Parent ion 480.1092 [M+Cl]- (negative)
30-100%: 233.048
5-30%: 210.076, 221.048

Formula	C22H24ClN3O5
Fragments	233.048 C12H10ClN2O-; 221.048 C11H10ClN2O-
Smiles	COc1cc(C(=O)N2CCC3(CC2)NC(=O)c2ccc(Cl)cc2N3)cc(OC)c1OC
Name	7'-CHLORO-1-(3,4,5-TRIMETHOXYBENZOYL)-3',4'-DIHYDRO-1'H-SPIRO[PIPERIDINE-4,2'-QUINAZOLIN]-4'-ONE
Instrument	Orbitrap ID-X
Collision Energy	NCE 30%
